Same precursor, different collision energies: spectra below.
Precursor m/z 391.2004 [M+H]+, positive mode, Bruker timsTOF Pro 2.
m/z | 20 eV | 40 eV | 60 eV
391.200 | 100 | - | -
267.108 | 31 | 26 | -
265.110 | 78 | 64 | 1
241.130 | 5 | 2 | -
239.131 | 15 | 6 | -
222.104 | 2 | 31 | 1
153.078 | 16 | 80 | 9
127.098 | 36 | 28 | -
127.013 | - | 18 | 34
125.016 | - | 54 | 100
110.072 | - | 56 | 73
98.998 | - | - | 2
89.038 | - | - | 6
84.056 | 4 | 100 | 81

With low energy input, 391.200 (C19H28ClN6O+) is the prominent product ion; with high energy input, 125.016 (C7H6Cl+) is.
Q: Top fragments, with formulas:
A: 265.110 C14H18ClN2O+, 239.131 C13H20ClN2+, 222.104 C13H17ClN+, 153.078 C6H9N4O+, 127.098 C5H11N4+, 125.016 C7H6Cl+, 110.072 C5H8N3+, 84.056 C3H6N3+
Q: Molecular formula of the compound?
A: C19H27ClN6O
Q: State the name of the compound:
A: 1-({1-[(2-chlorophenyl)methyl]piperidin-4-yl}methyl)-3-[1-(4-methyl-4H-1,2,4-triazol-3-yl)ethyl]urea
Q: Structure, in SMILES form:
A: CC(NC(=O)NCC1CCN(Cc2ccccc2Cl)CC1)c1nncn1C
